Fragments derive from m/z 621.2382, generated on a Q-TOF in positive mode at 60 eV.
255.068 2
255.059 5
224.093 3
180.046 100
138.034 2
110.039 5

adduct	[2M+H]+
formula	C15H19FN2O2S
smiles	CC(=O)Nc1cc(C(=O)N2CCSC(C)C2C)ccc1F
